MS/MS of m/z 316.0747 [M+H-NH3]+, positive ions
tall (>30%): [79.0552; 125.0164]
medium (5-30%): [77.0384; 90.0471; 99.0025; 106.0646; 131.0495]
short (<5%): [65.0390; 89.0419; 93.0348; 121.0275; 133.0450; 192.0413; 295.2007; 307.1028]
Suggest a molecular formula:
C17H17ClN2O3
Diagnostic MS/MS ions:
125.0164 = chlorobenzyl; 77.0384 = phenyl
Q: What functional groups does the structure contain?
amide; methoxy; benzene ring; aryl chloride
Which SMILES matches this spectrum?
COc1ccc(Cl)cc1CC(=O)NC(C(N)=O)c1ccccc1
State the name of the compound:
2-[2-(5-chloro-2-methoxyphenyl)acetamido]-2-phenylacetamide
Which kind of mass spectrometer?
Bruker timsTOF Pro 2
Collision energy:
60 eV
